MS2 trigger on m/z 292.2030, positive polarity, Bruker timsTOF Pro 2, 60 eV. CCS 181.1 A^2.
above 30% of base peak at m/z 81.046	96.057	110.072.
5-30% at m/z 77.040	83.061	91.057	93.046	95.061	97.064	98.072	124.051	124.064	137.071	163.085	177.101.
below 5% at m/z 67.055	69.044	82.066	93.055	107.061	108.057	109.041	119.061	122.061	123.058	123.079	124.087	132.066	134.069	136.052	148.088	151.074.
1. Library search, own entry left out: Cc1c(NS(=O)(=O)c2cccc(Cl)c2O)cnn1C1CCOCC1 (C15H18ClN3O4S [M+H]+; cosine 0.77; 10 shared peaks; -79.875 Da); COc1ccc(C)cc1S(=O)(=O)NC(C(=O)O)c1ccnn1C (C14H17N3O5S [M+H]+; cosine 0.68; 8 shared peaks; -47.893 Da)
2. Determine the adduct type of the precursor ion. [M+H]+
3. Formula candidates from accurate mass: C9H25N9S (+1.2 ppm), C16H25N3O2 (+3.6 ppm), C11H26ClN7 (+6.5 ppm); 9 CHNOPSFCl formulas within 10 ppm
4. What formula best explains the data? C16H25N3O2
5. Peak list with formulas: 124.051 C5H6N3O+; 110.072 C5H8N3+; 98.072 C4H8N3+; 97.064 C6H9O+; 96.057 C4H6N3+; 93.046 C5H5N2+; 83.061 C4H7N2+; 81.046 C4H5N2+
6. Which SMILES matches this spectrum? Cc1nn(C2CCOCC2)cc1NC(=O)CCCC1CC1
